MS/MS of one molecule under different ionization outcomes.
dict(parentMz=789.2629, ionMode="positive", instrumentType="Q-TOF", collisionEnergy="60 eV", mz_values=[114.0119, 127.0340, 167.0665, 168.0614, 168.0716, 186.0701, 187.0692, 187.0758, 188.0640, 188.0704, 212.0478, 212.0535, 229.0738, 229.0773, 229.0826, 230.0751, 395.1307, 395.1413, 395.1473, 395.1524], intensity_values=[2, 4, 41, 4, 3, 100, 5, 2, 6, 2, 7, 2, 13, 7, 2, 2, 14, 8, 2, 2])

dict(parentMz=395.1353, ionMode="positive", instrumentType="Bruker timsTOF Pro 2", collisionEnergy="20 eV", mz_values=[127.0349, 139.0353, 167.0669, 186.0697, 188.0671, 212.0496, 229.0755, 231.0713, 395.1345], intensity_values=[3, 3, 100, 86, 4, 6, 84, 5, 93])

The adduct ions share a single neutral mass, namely 394.1278 from 789.2629 as [2M+H]+; 394.1280 from 395.1353 as [M+H]+.
Q: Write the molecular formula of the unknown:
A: C18H20F2N4O2S
Q: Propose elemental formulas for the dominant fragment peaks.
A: from the [2M+H]+ precursor, 186.0701 C7H12N3OS+; 168.0614 C9H8F2N+; 167.0665 C10H9F2+
Q: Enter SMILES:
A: O=C(Nc1nnc(C2CCOCC2)s1)NC1(c2ccc(F)cc2F)CCC1
